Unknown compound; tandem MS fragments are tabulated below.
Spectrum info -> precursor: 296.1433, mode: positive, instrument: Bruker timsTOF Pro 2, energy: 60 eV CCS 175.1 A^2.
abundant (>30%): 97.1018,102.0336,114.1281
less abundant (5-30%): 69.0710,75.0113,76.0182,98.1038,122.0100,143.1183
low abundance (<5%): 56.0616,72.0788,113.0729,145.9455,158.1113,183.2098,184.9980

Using [M+H]+, the arithmetic 296.1433 - 1.0073 gives 295.1360 Da for M.
Elemental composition C14H21N3O2S (+2.0 ppm, RDBE 6), picked from 22 formulas within 10 ppm.
Fragment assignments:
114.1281 C7H16N+, loss of C7H6N2O2S
102.0336 C7H4N+, loss of C7H18N2O2S
97.1018 C7H13+, loss of C7H9N3O2S
Give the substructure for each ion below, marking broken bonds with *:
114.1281 *C(C)(CN)CC(C)C
102.0336 *c1ccc(C#N)cc1
97.1018 *CC(*)(C)CC(C)C
We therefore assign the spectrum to CC(C)CC(C)(CN)NS(=O)(=O)c1ccc(C#N)cc1, a compound of formula C14H21N3O2S.
